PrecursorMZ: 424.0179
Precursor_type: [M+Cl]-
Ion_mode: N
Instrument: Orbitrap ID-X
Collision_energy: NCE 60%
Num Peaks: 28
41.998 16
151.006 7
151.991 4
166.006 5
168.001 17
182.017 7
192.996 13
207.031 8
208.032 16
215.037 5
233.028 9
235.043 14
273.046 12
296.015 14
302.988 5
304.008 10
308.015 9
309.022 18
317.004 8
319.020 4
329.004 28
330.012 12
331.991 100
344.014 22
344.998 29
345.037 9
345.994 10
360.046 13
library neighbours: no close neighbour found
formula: C19H14Cl2FN3O
diagnostic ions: 41.998 = cyanate
groups: lactam; secondary amine; benzene ring; indole; aryl fluoride; aryl chloride
smiles: CC1Cc2c([nH]c3cc(Cl)c(F)cc23)C2(N1)C(=O)Nc1ccc(Cl)cc12
name: Cipargamin
